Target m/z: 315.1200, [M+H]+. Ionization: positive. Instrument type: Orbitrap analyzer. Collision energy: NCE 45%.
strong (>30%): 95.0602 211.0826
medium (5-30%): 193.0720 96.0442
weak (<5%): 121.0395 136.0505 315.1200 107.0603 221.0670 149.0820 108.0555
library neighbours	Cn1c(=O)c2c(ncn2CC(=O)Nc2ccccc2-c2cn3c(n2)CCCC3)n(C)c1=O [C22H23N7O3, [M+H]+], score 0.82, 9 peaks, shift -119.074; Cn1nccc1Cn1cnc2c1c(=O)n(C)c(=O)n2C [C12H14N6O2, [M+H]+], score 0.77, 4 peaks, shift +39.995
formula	C14H14N6O3
fragments	193.0720 C8H9N4O2+; 121.0395 C6H5N2O+; 95.0602 C5H7N2+
rdbe	11
smiles	Cn1c(=O)c2c(ncn2CC(=O)Nc2ccncc2)n(C)c1=O
